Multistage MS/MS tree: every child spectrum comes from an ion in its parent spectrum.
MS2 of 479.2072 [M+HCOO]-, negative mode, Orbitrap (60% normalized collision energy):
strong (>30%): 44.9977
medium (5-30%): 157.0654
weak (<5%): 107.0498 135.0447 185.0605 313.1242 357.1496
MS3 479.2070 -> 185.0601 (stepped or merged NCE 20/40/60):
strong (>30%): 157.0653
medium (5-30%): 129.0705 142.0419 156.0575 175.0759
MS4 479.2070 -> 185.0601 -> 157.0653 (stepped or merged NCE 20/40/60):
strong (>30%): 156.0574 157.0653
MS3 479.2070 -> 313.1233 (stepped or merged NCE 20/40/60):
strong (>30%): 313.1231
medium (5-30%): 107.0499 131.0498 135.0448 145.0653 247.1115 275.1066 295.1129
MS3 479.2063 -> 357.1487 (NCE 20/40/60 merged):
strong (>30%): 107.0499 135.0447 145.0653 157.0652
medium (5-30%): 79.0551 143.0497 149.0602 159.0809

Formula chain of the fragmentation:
C25H32FO8- -(C13H23FO6)-> C12H9O2- -(CO)-> C11H9O-
Empirical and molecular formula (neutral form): C24H31FO6
Compound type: Steroids and steroid derivatives / Hydroxysteroids
Tentative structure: CC1(C)OC2CC3C4CC(F)C5=CC(=O)C=CC5(C)C4C(O)CC3(C)C2(C(=O)CO)O1
Compound: flunisolide
